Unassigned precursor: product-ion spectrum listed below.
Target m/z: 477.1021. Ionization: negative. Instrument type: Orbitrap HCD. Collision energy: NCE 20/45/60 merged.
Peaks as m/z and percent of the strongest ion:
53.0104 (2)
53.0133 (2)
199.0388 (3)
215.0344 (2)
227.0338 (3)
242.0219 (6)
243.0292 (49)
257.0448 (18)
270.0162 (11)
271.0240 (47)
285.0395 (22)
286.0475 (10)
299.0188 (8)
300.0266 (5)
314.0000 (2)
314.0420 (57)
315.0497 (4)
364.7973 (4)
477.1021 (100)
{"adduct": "[M-H]-", "formula": "C22H22O12", "np_class": "Shikimates and Phenylpropanoids; Flavonoids; Flavonols", "name": "isorhamnetin-3-O-glucoside", "smiles": "COc1cc(-c2oc3cc(O)cc(O)c3c(=O)c2OC2OC(CO)C(O)C(O)C2O)ccc1O"}
